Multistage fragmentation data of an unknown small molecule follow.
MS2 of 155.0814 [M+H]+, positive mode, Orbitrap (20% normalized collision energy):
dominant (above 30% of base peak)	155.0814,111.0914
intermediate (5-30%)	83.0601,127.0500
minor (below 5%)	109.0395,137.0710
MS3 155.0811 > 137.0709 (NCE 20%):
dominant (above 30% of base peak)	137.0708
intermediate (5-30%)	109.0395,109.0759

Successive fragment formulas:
C7H11N2O2+ -(H2O)-> C7H9N2O+
Question: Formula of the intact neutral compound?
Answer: C7H10N2O2
Question: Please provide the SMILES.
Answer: CCn1cc(C(=O)O)c(C)n1
